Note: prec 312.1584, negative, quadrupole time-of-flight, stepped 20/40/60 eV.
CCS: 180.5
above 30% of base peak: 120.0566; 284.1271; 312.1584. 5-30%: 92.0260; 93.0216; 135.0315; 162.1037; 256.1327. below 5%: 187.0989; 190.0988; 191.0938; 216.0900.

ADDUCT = [M-H]-
CANDIDATE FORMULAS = C12H28NO6P (+0.8 ppm), C15H19N7O (+1.8 ppm), C13H24N5O2P (-3.5 ppm), C14H29ClFNOS (+4.6 ppm), C12H23N7OS (-9.0 ppm); 29 CHNOPSFCl formulas within 10 ppm
FORMULA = C15H19N7O
FRAGMENTS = 284.1271 C13H14N7O-, 256.1327 C12H14N7-, 191.0938 C9H11N4O-, 135.0315 C5H3N4O-, 120.0566 C6H6N3-, 93.0216 C3HN4-, 92.0260 C4H2N3-
SMILES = O=C(NC1(c2nnc[nH]2)CCC1)c1ccnc(N2CCCC2)n1
